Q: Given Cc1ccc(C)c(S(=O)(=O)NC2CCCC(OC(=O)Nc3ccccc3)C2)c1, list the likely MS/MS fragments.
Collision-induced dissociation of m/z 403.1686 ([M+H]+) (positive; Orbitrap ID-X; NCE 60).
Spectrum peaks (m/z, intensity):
53.0384	3	C4H5+
79.0538	21	C6H7+
81.0695	65	C6H9+
95.0487	3	C6H7O+
103.0538	5	C8H7+
105.0695	100	C8H9+
106.0774	2	C8H10+
107.0850	5	C8H11+
120.0439	6	C7H6NO+
123.0800	47
133.0756	35
169.0314	7	C8H9O2S+
186.0578	2	C8H12NO2S+
